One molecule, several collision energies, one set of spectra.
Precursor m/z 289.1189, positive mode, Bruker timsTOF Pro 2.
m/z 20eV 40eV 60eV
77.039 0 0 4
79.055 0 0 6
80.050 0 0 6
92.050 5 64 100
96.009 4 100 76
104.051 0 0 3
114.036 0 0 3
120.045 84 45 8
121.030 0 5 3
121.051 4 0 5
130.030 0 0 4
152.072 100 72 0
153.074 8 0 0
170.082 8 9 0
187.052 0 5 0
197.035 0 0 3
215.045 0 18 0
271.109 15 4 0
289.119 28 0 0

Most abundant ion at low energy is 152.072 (C8H10NO2+); at high energy it is 92.050 (C6H6N+).
1. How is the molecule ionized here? [M+H]+
2. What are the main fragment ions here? 271.109 C15H15N2O3+, 215.045 C11H7N2O3+, 152.072 C8H10NO2+, 120.045 C7H6NO+, 96.009 C4H2NO2+, 92.050 C6H6N+
3. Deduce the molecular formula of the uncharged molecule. C15H16N2O4
4. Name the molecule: 3-(2-tert-butyl-1,3-oxazole-4-amido)benzoic acid
5. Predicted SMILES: CC(C)(C)c1nc(C(=O)Nc2cccc(C(=O)O)c2)co1
